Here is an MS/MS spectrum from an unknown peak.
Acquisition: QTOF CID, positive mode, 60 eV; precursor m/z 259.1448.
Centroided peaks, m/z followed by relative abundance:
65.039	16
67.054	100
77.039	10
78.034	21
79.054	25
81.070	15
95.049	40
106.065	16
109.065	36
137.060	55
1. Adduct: [M+H]+
2. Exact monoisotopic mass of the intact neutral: 258.1368
3. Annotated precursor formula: C15H19N2O2+
4. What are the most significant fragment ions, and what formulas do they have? 137.060 C8H9O2+, 109.065 C7H9O+, 106.065 C7H8N+, 95.049 C6H7O+, 79.054 C6H7+, 78.034 C5H4N+, 67.054 C5H7+, 65.039 C5H5+
5. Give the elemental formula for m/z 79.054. C6H7+
6. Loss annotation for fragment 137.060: C7H10N2
7. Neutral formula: C15H18N2O2
8. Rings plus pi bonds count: 8
9. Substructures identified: amide, pyridine, furan
10. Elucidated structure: c1(C(C)NC(=O)c2c(C)oc(C)c2C)ccccn1
